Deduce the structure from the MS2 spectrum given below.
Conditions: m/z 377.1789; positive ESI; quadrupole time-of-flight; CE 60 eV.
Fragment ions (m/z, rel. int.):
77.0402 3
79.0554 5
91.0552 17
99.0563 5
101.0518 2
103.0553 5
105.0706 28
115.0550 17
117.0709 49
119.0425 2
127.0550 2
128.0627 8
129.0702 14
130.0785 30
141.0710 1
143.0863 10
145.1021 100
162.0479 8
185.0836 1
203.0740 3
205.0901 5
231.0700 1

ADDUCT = [M+H]+
FRAGMENTS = 205.0901 C7H11F2N4O+; 162.0479 C5H6F2N3O+; 130.0785 C5H9FN3+; 129.0702 C10H9+
FORMULA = C19H22F2N4O2
RDBE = 10
SMILES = O=C(Cc1ccc2c(c1)CCCC2)N1CCn2c(nn(CC(F)F)c2=O)C1
